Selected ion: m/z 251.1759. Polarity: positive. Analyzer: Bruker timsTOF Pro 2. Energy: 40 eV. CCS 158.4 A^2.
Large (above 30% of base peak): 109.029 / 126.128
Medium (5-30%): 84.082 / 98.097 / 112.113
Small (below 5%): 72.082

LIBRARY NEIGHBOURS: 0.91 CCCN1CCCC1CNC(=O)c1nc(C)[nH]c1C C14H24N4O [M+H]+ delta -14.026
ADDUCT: [M+H]+
NEUTRAL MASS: 250.1681
FORMULA: C14H22N2O2
SMILES: CCCN1CCCC1CNC(=O)c1ccoc1C
